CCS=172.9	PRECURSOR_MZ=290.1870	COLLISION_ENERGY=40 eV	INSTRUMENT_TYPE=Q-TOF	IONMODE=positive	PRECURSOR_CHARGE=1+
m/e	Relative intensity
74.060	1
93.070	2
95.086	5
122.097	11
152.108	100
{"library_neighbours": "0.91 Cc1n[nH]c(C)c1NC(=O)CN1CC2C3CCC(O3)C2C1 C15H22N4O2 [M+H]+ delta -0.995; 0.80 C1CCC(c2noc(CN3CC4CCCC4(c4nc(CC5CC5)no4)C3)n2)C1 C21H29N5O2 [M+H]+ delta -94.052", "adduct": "[M+H]+", "neutral_mass": "289.1790", "candidate_formulas": "C13H24FN3O3 (-1.5 ppm), C16H23N3O2 (+2.4 ppm), C11H23F4N3O (+6.9 ppm), C13H27N3O2S (-9.2 ppm); 9 CHNOPSFCl formulas within 10 ppm", "formula": "C16H23N3O2", "fragments": "152.108 C9H14NO+; 122.097 C8H12N+; 95.086 C7H11+", "name": "4-[(3-cyclopentyl-1,2,4-oxadiazol-5-yl)methyl]-10-oxa-4-azatricyclo[5.2.1.0,2,6]decane", "smiles": "C1CCC(c2noc(CN3CC4C5CCC(O5)C4C3)n2)C1"}
